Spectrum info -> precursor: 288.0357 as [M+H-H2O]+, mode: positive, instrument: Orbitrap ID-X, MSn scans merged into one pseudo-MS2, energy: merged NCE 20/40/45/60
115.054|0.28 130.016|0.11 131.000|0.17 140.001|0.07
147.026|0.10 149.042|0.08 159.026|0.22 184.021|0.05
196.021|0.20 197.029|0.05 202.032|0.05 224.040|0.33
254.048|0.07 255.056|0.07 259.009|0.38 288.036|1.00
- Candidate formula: C14H12ClN3OS
- What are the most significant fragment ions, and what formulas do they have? 159.026 C10H7S+; 147.026 C9H7S+; 130.016 C4H5ClN3+
- Substructure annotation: alcohol; benzene ring; thiophene; pyrimidine; aryl chloride
- Assigned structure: C(O)(CNc1ncc(Cl)cn1)c1csc2ccccc12
